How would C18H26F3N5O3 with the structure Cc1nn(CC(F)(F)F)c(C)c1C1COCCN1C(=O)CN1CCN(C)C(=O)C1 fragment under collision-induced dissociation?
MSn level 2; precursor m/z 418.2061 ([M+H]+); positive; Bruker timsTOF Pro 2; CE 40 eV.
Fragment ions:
MZ: [347.168,221.090,205.095,198.124,191.079,170.129,127.087,113.071,99.092,86.060,85.076]
height: [0.03,0.18,0.02,0.07,0.05,0.28,1.00,0.08,0.66,0.03,0.04]
label: [null,"C9H12F3N2O+","C9H12F3N2+","C9H16N3O2+","C8H10F3N2+","C8H16N3O+","C6H11N2O+","C5H9N2O+","C5H11N2+","C4H8NO+","C4H9N2+"]
Collision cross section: 189.9
